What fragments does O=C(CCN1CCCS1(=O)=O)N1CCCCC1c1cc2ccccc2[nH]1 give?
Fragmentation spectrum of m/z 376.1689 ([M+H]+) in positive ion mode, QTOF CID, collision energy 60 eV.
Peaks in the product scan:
strong (>30%): 84.0815 [C5H10N+] 134.0274 [C4H8NO2S+]
medium (5-30%): 184.1126 [C13H14N+] 143.0737 [C10H9N+] 156.0814 [C11H10N+] 130.0660 [C9H8N+] 70.0659 [C4H8N+] 169.0888 168.0812 [C12H10N+] 182.0969 [C13H12N+] 129.0703 [C10H9+]
weak (<5%): 167.0736 154.0661 [C11H8N+] 155.0732 142.0701 128.0618 [C10H8+]
CCS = 180.9
